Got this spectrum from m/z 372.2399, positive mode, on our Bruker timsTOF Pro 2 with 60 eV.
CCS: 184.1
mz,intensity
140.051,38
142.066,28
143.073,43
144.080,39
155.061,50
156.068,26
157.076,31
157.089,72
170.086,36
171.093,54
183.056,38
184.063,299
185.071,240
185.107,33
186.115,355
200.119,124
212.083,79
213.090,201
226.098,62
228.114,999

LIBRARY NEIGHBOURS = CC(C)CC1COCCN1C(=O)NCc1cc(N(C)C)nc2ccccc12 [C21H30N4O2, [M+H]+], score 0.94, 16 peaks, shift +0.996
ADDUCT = [M+H]+
NEUTRAL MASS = 371.2321
FORMULA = C20H29N5O2
FRAGMENTS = 228.114 C13H14N3O+; 212.083 C12H10N3O+; 200.119 C12H14N3+; 186.115 C12H14N2+; 185.071 C11H9N2O+
SMILES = CN(C)CC1CN(C(=O)NCc2cc(N(C)C)nc3ccccc23)CCO1
NAME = 2-[(dimethylamino)methyl]-N-{[2-(dimethylamino)quinolin-4-yl]methyl}morpholine-4-carboxamide
